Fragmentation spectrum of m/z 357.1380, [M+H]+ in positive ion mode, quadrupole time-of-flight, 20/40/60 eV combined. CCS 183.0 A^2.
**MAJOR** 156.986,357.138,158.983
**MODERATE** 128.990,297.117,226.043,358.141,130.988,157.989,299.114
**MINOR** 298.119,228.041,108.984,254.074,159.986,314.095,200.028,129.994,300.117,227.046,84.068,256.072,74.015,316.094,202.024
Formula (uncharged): C17H22ClFN2O3. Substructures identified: ester, amide, methoxy, tertiary amine, benzene ring, piperazine, aryl fluoride. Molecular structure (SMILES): COC(=O)C(C(C)C)N1CCN(C(=O)c2ccc(F)cc2Cl)CC1. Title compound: methyl 2-[4-(2-chloro-4-fluorobenzoyl)piperazin-1-yl]-3-methylbutanoate.
